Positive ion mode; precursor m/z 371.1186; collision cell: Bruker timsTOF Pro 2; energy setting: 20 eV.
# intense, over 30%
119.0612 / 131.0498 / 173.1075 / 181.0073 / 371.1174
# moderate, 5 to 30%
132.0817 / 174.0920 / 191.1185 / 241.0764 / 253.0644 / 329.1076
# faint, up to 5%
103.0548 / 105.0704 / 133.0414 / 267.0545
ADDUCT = [M+H]+
NEUTRAL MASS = 370.1100
PRECURSOR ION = C18H19N4O3S+
FRAGMENTS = 191.1185 C11H15N2O+, 181.0073 C7H5N2O2S+, 173.1075 C11H13N2+, 131.0498 C9H7O+, 119.0612 C7H7N2+
FORMULA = C18H18N4O3S
RDBE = 12
GROUPS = lactam; sulfonamide; benzene ring; pyridine
SMILES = O=C1CC(c2ccccc2)N(S(=O)(=O)c2c[nH]c3ncccc23)CCN1
